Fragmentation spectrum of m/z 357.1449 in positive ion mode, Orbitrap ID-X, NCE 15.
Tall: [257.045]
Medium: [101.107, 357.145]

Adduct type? [M+H]+
Which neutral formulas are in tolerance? C10H22F2N8S2 (-0.2 ppm), C12H20N8O3S (-0.8 ppm), C20H24N2S2 (-1.3 ppm), C17H25FN2OS2 (-4.5 ppm); 36 CHNOPSFCl formulas within 5 ppm
Formula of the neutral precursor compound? C20H24N2S2
What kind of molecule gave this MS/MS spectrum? Benzothiepins / Dibenzothiepins
Q: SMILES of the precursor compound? CSc1ccc2c(c1)C(N1CCN(C)CC1)Cc1ccccc1S2
